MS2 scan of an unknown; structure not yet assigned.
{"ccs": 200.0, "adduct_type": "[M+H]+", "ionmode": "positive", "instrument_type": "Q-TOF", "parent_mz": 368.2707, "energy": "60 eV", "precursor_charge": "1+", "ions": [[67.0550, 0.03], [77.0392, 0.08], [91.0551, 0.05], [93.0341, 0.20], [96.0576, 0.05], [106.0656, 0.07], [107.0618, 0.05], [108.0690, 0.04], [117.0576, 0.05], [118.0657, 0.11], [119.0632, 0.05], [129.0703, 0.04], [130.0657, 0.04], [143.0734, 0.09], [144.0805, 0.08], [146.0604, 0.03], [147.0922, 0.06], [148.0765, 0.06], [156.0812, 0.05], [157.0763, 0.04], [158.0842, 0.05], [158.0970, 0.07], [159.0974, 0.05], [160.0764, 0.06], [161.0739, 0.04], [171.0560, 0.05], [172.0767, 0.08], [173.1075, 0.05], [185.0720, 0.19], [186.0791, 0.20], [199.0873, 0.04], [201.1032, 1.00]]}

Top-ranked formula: C23H33N3O. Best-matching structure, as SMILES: Cc1c(CNC2CCC3(CCCCC3)CC2)c(=O)n(-c2ccccc2)n1C.
